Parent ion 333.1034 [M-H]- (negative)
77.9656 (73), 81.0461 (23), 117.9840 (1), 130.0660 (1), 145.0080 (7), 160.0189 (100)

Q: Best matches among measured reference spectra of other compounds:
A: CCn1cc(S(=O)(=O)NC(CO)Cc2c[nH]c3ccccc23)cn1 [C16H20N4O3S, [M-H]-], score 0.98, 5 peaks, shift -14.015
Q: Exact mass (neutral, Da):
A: 334.1100
Q: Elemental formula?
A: C15H18N4O3S
Q: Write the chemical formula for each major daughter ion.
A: 160.0189 C4H6N3O2S-, 81.0461 C4H5N2-, 77.9656 NO2S-
Q: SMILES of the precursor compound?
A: Cn1cc(S(=O)(=O)NC(CO)Cc2c[nH]c3ccccc23)cn1
Q: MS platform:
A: Bruker timsTOF Pro 2
Q: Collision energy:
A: 40 eV
Q: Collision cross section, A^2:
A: 166.7
